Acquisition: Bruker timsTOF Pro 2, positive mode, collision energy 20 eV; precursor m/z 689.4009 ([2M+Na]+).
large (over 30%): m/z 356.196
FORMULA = C18H27N3O3
